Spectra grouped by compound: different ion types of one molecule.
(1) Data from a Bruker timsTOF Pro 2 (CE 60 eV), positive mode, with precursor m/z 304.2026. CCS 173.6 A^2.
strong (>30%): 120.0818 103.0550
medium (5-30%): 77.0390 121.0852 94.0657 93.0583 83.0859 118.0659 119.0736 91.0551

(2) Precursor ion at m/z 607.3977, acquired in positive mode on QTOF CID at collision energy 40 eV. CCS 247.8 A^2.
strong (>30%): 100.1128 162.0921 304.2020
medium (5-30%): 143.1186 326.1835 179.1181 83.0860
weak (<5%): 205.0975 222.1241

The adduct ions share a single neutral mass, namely 303.1953 from 304.2026 as [M+H]+, 303.1952 from 607.3977 as [2M+H]+.
Q: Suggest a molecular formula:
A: C17H25N3O2
Q: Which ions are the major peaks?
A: from the [M+H]+ precursor, 120.0818 C8H10N+; 103.0550 C8H7+; 94.0657 C6H8N+; 93.0583 C6H7N+; 77.0390 C6H5+
Q: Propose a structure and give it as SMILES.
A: CC(=O)Nc1cccc(C(C)NC(=O)NC2CCCCC2)c1
